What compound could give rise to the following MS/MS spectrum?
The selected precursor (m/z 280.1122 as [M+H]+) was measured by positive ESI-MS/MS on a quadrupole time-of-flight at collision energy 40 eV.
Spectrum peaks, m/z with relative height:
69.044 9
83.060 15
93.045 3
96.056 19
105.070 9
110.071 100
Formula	C13H17N3O2S
Smiles	Cc1ccc(S(=O)(=O)N(C)c2cnn(C)c2)cc1C
Name	N,3,4-trimethyl-N-(1-methyl-1H-pyrazol-4-yl)benzene-1-sulfonamide
